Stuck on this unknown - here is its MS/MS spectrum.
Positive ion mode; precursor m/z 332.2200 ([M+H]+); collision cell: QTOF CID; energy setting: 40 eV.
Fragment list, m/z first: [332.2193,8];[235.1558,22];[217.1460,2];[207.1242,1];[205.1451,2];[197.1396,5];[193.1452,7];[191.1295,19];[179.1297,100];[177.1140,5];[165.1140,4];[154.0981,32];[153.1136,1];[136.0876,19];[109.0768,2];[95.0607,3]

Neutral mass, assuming [M+H]+: 332.2200 - 1.0073 = 331.2127 Da.
Formula: C16H25N7O, +2.0 ppm, RDBE 8 (one of 16 candidates at 10 ppm).
What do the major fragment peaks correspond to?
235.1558 C12H19N4O+, loss of C4H7N3
191.1295 C10H15N4+, loss of C6H11N3O
179.1297 C9H15N4+, loss of C7H11N3O
154.0981 C7H12N3O+, loss of C9H14N4
136.0876 C7H10N3+, loss of C9H16N4O
Putative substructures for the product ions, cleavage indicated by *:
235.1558 *CC1CN(c2nc(C)cc(N(C)C)n2)CCO1
191.1295 *CCN(C*)c1nc(C)cc(N(C)C)n1
136.0876 *c1nc(C)cc(N(C)C)n1
What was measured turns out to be Cc1cc(N(C)C)nc(N2CCOC(Cn3nc(C)nc3C)C2)n1, i.e. C16H25N7O.
